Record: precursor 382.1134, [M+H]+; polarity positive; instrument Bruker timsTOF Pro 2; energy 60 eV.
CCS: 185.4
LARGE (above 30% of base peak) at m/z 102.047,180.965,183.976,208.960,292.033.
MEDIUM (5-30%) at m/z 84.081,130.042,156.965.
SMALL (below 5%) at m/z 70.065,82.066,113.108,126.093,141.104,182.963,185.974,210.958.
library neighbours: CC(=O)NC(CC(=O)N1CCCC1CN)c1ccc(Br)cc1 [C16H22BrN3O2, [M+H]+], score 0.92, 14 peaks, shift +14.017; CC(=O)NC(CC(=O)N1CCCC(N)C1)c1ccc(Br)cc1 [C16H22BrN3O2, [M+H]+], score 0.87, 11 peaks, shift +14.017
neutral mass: 381.1052
formula: C17H24BrN3O2
rdbe: 7
smiles: CNCC1CCCN1C(=O)CC(NC(C)=O)c1ccc(Br)cc1
name: N-[1-(4-bromophenyl)-3-{2-[(methylamino)methyl]pyrrolidin-1-yl}-3-oxopropyl]acetamide
